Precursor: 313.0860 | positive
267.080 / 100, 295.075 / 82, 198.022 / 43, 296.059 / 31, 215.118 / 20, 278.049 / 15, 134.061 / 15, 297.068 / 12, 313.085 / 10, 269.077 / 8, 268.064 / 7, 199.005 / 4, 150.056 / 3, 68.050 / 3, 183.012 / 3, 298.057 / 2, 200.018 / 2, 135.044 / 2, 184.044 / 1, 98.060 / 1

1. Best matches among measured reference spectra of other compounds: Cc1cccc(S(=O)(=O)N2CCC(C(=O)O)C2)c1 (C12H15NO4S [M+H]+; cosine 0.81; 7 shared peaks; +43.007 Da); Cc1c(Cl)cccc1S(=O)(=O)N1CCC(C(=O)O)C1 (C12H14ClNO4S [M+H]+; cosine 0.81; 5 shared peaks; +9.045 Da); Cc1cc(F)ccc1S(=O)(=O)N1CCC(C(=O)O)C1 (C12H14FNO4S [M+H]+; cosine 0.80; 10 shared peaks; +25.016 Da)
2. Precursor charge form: [M+H]+
3. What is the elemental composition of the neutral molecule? C13H16N2O5S
4. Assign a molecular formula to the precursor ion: C13H17N2O5S+
5. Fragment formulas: 296.059 C13H14NO5S+; 295.075 C13H15N2O4S+; 278.049 C13H12NO4S+; 267.080 C12H15N2O3S+; 198.022 C8H8NO3S+
6. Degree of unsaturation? 7
7. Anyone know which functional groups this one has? carboxylic acid, amide, sulfonamide, benzene ring, pyrrolidine
8. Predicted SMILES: Cc1ccc(S(=O)(=O)N2CCC(C(=O)O)C2)cc1C(N)=O
9. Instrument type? Bruker timsTOF Pro 2
10. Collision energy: 20 eV
11. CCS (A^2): 167.0
